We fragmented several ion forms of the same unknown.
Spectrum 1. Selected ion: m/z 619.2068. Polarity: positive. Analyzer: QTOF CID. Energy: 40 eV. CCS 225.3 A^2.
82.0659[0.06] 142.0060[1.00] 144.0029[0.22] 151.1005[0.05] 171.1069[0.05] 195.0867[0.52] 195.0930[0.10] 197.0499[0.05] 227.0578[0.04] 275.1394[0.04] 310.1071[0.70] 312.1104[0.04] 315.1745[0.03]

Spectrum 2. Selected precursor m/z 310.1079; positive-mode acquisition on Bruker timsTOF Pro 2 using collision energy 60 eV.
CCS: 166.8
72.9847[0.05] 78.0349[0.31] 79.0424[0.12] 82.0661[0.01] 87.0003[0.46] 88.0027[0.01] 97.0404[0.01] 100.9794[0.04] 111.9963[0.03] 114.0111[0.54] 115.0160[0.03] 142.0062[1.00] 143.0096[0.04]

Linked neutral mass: 309.0998 from 619.2068 as [2M+H]+, 309.1006 from 310.1079 as [M+H]+
Provide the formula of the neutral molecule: C13H16ClN5O2
Assign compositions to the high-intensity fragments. from the [M+H]+ precursor, 142.0062 C6H5ClNO+, 114.0111 C5H5ClN+, 111.9963 C5H3ClN+, 79.0424 C5H5N+, 78.0349 C5H4N+
Structure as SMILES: Cn1cc(Cl)cc1C(=O)N1CCC(O)(Cn2ccnn2)C1
Library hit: 1-(4-chloro-1-methyl-1H-pyrrole-2-carbonyl)-3-[(1H-1,2,3-triazol-1-yl)methyl]pyrrolidin-3-ol
